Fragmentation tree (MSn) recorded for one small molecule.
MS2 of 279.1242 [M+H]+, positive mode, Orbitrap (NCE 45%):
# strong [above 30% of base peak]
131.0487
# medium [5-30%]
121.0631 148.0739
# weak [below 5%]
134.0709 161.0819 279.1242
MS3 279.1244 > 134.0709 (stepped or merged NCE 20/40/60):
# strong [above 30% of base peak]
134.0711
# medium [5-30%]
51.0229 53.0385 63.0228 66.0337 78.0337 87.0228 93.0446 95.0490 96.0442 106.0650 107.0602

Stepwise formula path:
C16H15N4O+ -(C9H7NO)-> C7H8N3+
Formula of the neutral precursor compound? C16H14N4O. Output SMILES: Cc1[nH]nc2ncc(NCc3ccc4occc4c3)cc12.
